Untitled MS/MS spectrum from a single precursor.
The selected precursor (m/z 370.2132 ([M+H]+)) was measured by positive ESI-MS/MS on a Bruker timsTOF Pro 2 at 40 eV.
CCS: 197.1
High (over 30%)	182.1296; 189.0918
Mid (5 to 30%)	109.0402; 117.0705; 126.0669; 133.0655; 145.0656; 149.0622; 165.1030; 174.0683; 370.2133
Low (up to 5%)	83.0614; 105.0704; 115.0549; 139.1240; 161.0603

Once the [M+H]+ adduct is accounted for, M = 370.2132 - 1.0073 = 369.2059 Da.
Q: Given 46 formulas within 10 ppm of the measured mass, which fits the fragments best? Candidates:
C18H28FN3O4 -1.2 ppm, 96%
C21H27N3O3 +1.8 ppm, 96%
C15H28N7O2P +4.6 ppm, 96%
C14H24FN9O2 +6.0 ppm, 96%
C18H31N3O3S -7.3 ppm, 99%
Tie-break: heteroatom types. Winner C21H27N3O3 (+1.8 ppm, RDBE 10); runner-up C18H31N3O3S needs more element kinds.
MS2 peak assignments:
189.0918 C12H13O2+, loss of C9H15N3O
182.1296 C9H16N3O+, loss of C12H12O2
174.0683 C9H8N3O+, loss of C12H20O2
165.1030 C9H13N2O+, loss of C12H15NO2
109.0402 C5H5N2O+, loss of C16H23NO2
These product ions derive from Cn1cc(C(=O)NC(c2ccc3c(c2)OCCO3)C2CC2)c(C(C)(C)C)n1, molecular formula C21H27N3O3.
